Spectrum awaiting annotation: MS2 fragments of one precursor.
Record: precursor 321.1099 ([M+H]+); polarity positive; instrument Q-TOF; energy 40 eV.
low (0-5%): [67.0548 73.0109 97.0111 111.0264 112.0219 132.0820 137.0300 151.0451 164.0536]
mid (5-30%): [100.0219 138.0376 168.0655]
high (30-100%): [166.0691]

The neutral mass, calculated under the [M+H]+ assumption, is 321.1099 - 1.0073 = 320.1026 Da.
formula_candidates=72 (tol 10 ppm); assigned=C16H20N2OS2; error=+2.9 ppm; rdbe=8
Peak-by-peak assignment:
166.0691 C9H12NS+, loss of C7H9NOS
138.0376 C7H8NS+, loss of C9H13NOS
112.0219 C5H6NS+, loss of C11H15NOS
100.0219 C4H6NS+, loss of C12H15NOS
Substructures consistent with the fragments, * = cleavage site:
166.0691 *C1(c2nc(C)cs2)CCCC1
100.0219 *c1nc(C)cs1
Compound: Cc1csc(C2(NC(=O)CCc3ccsc3)CCCC2)n1; Formula: C16H20N2OS2
